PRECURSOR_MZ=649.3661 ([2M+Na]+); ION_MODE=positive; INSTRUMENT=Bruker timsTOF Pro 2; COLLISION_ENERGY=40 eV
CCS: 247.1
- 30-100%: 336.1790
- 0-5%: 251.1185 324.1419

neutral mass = 313.1889
formula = C16H27NO5
fragments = 336.1790 C16H27NNaO5+
